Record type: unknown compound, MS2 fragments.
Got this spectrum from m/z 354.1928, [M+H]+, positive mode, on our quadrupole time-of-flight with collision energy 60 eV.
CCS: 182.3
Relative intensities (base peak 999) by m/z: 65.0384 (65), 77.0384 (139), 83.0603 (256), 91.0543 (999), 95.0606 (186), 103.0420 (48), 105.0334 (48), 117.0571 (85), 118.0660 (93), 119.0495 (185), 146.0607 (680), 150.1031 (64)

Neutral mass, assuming [M+H]+: 354.1928 - 1.0073 = 353.1855 Da.
Exam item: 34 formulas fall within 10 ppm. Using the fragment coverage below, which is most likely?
C19H23N5O2 +1.0 ppm, 100%
C16H24FN5O3 -2.2 ppm, 100%
C14H24ClN9 +3.4 ppm, 100%
C17H22F3N5 +7.9 ppm, 100%
C14H21F2N9 -9.3 ppm, 100%
Coverage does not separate C19H23N5O2 from C14H24ClN9; the formula is C19H23N5O2 (+1.0 ppm, RDBE 11).
The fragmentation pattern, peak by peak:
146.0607 C9H8NO+, loss of C10H16N4O
119.0495 C8H7O+, loss of C11H17N5O
95.0606 C5H7N2+, loss of C14H17N3O2
91.0543 C7H7+, loss of C12H17N5O2; benzyl/tropylium
83.0603 C4H7N2+, loss of C15H17N3O2
The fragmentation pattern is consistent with COc1ccc(CNC2CCC(=O)N(C)C2c2nccn2C)cc1C#N, formula C19H23N5O2.
